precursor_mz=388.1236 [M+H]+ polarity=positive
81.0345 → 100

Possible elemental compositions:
C16H21NO10 (-0.6 ppm), C21H17N5OS (+2.4 ppm), C15H28Cl2NO4P (+7.8 ppm), C13H18FN7O4S (+9.9 ppm); 131 CHNOPSFCl formulas within 10 ppm
Molecular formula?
C21H17N5OS
Fragment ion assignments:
81.0345 C5H5O+
Give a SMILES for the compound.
Cc1ccc(CSc2nnc(-c3ccccn3)n2Cc2ccco2)cc1C#N
Instrument:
Bruker timsTOF Pro 2
Collision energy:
60 eV
Collision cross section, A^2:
186.1
